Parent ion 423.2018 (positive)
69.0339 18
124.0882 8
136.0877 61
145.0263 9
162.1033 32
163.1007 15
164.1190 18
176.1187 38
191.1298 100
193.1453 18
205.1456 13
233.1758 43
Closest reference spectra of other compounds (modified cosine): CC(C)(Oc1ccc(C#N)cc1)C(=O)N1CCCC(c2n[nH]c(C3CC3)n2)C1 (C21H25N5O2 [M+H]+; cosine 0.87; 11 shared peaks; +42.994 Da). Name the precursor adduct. [M+H]+. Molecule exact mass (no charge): 422.1930. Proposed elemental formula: C21H25F3N4O2. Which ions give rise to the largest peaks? 233.1758 C13H21N4+, 193.1453 C10H17N4+, 176.1187 C10H14N3+. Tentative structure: CC(C)(Oc1ccc(C(F)(F)F)cc1)C(=O)N1CCCC(c2n[nH]c(C3CC3)n2)C1. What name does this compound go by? 1-[3-(5-cyclopropyl-1H-1,2,4-triazol-3-yl)piperidin-1-yl]-2-methyl-2-[4-(trifluoromethyl)phenoxy]propan-1-one. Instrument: Bruker timsTOF Pro 2. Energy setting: 60 eV. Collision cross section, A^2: 191.9.
